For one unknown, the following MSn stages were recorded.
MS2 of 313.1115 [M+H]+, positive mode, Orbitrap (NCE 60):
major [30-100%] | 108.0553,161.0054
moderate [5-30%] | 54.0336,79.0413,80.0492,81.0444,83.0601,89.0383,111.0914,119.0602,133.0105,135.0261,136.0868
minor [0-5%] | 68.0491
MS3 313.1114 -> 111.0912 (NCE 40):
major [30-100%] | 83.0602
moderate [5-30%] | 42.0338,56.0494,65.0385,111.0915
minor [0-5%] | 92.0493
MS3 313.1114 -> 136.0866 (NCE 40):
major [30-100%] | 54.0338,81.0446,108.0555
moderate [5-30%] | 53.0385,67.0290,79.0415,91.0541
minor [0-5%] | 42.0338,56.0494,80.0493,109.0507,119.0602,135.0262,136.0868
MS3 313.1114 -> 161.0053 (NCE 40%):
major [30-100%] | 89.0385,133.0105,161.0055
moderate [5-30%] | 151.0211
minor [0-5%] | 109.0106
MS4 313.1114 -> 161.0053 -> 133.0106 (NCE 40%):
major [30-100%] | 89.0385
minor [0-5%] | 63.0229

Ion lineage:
C16H17N4OS+ -(C10H6N2OS)-> C6H11N2+
C16H17N4OS+ -(C9H7NOS)-> C7H10N3+
C16H17N4OS+ -(C7H12N4)-> C9H5OS+ -(CO)-> C8H5S+
{"formula": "C16H16N4OS", "smiles": "CCn1ncc(C=NNC(=O)c2csc3ccccc23)c1C"}
